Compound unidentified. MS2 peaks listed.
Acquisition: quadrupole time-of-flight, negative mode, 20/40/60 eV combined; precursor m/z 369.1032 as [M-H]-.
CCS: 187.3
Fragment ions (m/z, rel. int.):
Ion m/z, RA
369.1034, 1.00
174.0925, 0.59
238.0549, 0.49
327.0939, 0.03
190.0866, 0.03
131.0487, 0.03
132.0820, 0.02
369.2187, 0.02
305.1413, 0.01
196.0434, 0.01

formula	C18H18N4O3S
smiles	CC(=O)N1c2ccc(S(=O)(=O)Nc3cccc4cn[nH]c34)cc2CC1C
name	1-acetyl-N-(1H-indazol-7-yl)-2-methyl-2,3-dihydro-1H-indole-5-sulfonamide
